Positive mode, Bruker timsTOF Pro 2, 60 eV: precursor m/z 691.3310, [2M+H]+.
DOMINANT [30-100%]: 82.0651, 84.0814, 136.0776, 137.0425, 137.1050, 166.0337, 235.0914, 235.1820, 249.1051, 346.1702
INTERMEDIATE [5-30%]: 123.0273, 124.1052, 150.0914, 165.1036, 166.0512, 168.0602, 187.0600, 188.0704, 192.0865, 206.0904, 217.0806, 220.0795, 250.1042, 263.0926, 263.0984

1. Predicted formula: C17H23N5OS
2. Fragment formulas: 346.1702 C17H24N5OS+; 166.0337 C8H8NOS+; 137.0425 C8H9S+; 123.0273 C7H7S+; 84.0814 C5H10N+; 82.0651 C5H8N+
3. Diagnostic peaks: 84.0814 = tetrahydropyridinium (piperidine type)
4. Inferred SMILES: Cc1c(C(=O)N2CCCC2c2ccsc2)nnn1C1CCNCC1
